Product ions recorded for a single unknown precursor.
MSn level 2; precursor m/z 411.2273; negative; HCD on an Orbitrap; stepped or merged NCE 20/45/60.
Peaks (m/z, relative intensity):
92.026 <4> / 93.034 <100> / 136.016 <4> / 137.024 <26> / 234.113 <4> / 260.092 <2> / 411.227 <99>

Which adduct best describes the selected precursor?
[M-H]-
Monoisotopic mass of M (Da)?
412.2362
What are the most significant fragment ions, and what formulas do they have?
234.113 C13H16NO3-; 137.024 C7H5O3-; 136.016 C7H4O3-; 93.034 C6H5O-; 92.026 C6H4O-
What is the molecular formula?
C24H32N2O4
Q: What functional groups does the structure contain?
carboxylic acid, urea, benzene ring
Report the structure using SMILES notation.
O=C(NC1CCC(Oc2ccc(C(=O)O)cc2)CC1)NC12CC3CC(CC(C3)C1)C2
State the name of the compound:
trans-AUCB
